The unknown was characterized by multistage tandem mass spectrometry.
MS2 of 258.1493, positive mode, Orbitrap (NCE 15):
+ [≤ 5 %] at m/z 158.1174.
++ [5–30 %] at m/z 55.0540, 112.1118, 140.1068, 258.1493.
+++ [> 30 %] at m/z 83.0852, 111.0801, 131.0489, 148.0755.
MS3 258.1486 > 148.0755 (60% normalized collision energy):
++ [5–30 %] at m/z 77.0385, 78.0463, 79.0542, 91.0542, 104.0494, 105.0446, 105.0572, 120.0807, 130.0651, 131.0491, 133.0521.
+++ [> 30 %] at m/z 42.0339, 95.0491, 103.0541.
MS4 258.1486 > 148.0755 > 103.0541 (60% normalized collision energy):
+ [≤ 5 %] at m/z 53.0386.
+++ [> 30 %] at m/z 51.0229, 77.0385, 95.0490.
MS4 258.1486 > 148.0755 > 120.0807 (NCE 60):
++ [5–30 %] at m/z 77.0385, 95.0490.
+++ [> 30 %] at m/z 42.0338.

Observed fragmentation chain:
C16H20NO2+ -(C7H10O)-> C9H10NO+ -(CH3NO)-> C8H7+
C16H20NO2+ -(C7H10O)-> C9H10NO+ -(CO)-> C8H10N+
Adduct: [M+H]+
Formula: C16H19NO2
Smiles: C(=O)(NCc1coc2ccccc12)C1CC(C)(C)C1
